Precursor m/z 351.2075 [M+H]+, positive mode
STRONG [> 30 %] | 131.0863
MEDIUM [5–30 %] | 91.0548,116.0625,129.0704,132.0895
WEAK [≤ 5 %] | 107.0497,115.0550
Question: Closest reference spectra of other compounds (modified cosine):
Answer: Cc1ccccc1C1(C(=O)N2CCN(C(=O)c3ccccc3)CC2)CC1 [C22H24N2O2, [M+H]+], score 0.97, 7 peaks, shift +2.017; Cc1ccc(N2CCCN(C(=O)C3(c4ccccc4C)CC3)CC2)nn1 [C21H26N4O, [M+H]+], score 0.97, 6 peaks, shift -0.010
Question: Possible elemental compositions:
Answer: C22H26N2O2 (+2.3 ppm), C17H32FO4P (-5.7 ppm), C17H24F2N6 (-8.1 ppm), C20H25F3N2 (+9.3 ppm), C12H30N8S2 (-9.3 ppm); 33 CHNOPSFCl formulas within 10 ppm
Question: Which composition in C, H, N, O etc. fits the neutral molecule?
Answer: C22H26N2O2
Question: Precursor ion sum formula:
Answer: C22H27N2O2+
Question: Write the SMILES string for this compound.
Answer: Cc1ccccc1C1(C(=O)N2CCN(Cc3cccc(O)c3)CC2)CC1
Question: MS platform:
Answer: Bruker timsTOF Pro 2
Question: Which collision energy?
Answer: 40 eV
Question: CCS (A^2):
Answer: 188.2
